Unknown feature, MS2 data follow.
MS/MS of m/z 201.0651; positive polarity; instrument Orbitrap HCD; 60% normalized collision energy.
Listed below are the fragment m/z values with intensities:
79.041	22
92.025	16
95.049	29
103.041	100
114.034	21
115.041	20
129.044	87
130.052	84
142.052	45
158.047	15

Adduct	[M+H-H2O]+
Formula	C11H10N2O3
Name	1-(3-methoxyphenyl)-1H-pyrazole-3-carboxylic acid
Smiles	COc1cccc(-n2ccc(C(=O)O)n2)c1
